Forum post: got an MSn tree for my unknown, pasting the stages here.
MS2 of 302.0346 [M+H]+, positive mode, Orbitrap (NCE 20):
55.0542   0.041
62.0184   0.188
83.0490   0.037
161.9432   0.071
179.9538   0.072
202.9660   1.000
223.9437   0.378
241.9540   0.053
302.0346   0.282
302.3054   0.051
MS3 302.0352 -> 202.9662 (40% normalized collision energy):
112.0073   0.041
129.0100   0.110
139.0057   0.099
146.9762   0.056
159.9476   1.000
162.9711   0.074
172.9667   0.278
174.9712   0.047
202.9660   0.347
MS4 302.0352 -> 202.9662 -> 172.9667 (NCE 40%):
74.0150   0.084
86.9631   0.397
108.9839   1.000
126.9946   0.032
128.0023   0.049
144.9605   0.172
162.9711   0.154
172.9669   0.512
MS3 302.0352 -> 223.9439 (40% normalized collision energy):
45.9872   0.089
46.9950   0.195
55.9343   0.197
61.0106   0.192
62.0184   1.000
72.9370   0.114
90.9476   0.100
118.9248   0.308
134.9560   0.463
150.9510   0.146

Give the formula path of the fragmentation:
C13H14Cl2NO3+ -(C5H9NO)-> C8H5Cl2O2+
C13H14Cl2NO3+ -(C3H12NO)-> C10H2Cl2O2+
{"formula": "C13H13Cl2NO3", "smiles": "COc1cc(Cl)c(Cl)cc1C(=O)N1C2COCC1C2"}
